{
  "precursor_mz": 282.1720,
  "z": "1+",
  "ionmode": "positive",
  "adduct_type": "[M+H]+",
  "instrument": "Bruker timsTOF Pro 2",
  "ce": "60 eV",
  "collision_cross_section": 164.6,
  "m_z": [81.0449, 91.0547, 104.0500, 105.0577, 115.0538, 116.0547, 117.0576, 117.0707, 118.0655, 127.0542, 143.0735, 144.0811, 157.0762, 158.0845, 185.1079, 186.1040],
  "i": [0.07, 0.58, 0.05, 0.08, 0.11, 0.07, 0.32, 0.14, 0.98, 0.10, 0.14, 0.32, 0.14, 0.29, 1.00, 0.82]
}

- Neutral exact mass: 281.1640
- What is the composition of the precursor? C16H20N5+
- Major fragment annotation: 186.1040 C11H12N3+; 185.1079 C12H13N2+; 118.0655 C8H8N+; 117.0576 C8H7N+; 91.0547 C7H7+
- List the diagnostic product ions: 91.0547 = benzyl/tropylium
- Which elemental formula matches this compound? C16H19N5
- Groups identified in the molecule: secondary amine, benzene ring, imidazole, pyrazole
- Proposed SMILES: Cc1nccn1-c1ccc(C(C)NCc2cc[nH]n2)cc1
- Common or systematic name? {1-[4-(2-methyl-1H-imidazol-1-yl)phenyl]ethyl}[(1H-pyrazol-3-yl)methyl]amine
